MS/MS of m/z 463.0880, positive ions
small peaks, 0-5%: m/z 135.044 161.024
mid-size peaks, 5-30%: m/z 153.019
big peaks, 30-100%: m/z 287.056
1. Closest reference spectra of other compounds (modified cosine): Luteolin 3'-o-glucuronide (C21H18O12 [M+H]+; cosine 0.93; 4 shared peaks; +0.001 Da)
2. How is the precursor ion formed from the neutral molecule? [M+H]+
3. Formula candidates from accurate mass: C23H21ClFO5P (+1.7 ppm), C22H23Cl2F3OS (+1.8 ppm), C21H18O12 (+1.9 ppm); 211 CHNOPSFCl formulas within 5 ppm
4. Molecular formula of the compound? C21H18O12
5. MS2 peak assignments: 287.056 C15H11O6+; 153.019 C7H5O4+
6. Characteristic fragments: 153.019 = flavonoid A-ring RDA ion (1,3A+)
7. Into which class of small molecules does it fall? Phenylpropanoids and polyketides > Flavonoids > Flavonoid glycosides
8. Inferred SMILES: O=C(O)C1OC(Oc2cc(O)c3c(=O)cc(-c4ccc(O)c(O)c4)oc3c2)C(O)C(O)C1O
9. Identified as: Luteolin-7-glucuronide
10. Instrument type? Orbitrap ID-X
11. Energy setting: NCE 60
